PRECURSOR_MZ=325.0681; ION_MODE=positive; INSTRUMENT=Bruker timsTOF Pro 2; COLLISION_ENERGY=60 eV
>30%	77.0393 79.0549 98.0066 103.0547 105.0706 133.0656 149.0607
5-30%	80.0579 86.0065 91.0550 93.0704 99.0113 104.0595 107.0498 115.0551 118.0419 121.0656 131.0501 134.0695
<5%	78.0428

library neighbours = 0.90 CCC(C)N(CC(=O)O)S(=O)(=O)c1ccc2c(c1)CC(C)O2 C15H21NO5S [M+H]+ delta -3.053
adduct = [M+H]+
formula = C14H16N2O3S2
fragments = 133.0656 C9H9O+, 121.0656 C8H9O+, 107.0498 C7H7O+, 105.0706 C8H9+, 103.0547 C8H7+, 98.0066 C4H4NS+, 79.0549 C6H7+, 77.0393 C6H5+
diagnostic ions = 91.0550 = benzyl/tropylium, 77.0393 = phenyl
smiles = CC1Cc2cc(S(=O)(=O)N(C)Cc3nccs3)ccc2O1
name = N,2-dimethyl-N-[(1,3-thiazol-2-yl)methyl]-2,3-dihydro-1-benzofuran-5-sulfonamide
